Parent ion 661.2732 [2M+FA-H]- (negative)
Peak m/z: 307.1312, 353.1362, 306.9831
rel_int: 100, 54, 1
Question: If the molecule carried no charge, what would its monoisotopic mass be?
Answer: 308.1386
Question: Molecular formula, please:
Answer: C16H16N6O
Question: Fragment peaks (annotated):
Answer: 307.1312 C16H15N6O-
Question: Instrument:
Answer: Bruker timsTOF Pro 2
Question: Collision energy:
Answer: 20 eV
Question: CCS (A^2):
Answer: 256.8
